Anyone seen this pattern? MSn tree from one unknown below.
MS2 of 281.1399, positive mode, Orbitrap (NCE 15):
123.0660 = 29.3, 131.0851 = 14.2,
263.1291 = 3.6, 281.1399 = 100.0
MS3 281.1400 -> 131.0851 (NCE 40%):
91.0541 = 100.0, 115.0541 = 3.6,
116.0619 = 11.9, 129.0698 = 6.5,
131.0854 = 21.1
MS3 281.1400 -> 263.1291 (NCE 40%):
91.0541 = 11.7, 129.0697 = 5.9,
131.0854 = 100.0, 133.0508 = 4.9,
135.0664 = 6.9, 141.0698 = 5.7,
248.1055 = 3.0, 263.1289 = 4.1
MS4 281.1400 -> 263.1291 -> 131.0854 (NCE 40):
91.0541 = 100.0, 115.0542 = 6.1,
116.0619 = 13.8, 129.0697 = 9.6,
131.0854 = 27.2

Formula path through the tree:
C16H17N4O+ -(C6H6N4O)-> C10H11+
C16H17N4O+ -(H2O)-> C16H15N4+ -(C6H4N4)-> C10H11+
Q: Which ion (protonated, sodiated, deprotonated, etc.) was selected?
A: [M+H]+
Q: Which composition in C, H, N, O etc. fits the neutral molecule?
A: C16H16N4O
Q: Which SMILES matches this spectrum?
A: Cn1cc(C#N)c(NC(=O)C2CCc3ccccc3C2)n1
